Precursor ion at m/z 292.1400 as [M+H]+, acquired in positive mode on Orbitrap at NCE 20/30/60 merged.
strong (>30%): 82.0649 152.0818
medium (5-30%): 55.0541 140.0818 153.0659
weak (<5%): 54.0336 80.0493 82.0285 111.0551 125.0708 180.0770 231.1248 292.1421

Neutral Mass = 291.1331
Precursor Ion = C13H18N5O3+
Formula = C13H17N5O3
Smiles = Cc1noc(C)c1NC(=O)Cn1nc2n(c1=O)CCCC2
